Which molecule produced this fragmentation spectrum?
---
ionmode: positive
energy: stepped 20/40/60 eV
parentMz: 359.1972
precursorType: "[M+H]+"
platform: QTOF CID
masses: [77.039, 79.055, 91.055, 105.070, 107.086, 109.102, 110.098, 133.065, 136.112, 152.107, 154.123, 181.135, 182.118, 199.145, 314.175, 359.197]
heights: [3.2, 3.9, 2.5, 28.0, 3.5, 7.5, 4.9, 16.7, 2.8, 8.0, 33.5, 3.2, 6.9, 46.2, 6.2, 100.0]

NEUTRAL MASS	358.1893
PRECURSOR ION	C20H27N2O4+
FRAGMENTS	199.145 C10H19N2O2+, 154.123 C9H16NO+, 152.107 C9H14NO+, 133.065 C9H9O+, 105.070 C8H9+
DIAGNOSTIC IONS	77.039 = phenyl
FORMULA	C20H26N2O4
RDBE	9
GROUPS	amide; benzene ring; piperidine
SMILES	NC(=O)C1CCC(C2CCN(C(=O)Cc3ccc4c(c3)COC4)CC2)O1
